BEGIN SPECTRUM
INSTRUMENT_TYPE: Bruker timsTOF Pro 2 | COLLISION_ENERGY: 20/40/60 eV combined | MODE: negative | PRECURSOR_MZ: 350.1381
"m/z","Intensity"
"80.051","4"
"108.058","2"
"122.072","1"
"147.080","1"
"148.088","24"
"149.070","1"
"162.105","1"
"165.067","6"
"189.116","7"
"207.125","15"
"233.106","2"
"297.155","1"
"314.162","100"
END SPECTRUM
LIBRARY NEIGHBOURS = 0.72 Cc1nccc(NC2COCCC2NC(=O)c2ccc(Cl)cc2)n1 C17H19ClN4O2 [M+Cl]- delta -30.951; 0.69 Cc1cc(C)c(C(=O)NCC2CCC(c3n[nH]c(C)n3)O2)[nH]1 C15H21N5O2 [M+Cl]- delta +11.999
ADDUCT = [M+Cl]-
NEUTRAL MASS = 315.1695
FORMULA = C16H21N5O2
FRAGMENTS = 314.162 C16H20N5O2-; 207.125 C10H15N4O-; 165.067 C8H9N2O2-; 148.088 C8H10N3-; 80.051 C5H6N-
NEUTRAL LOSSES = ClH (hydrogen chloride) to 314.162
SMILES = Cc1cc[nH]c1C(=O)NCC1CCC(c2nc(C3CC3)n[nH]2)O1
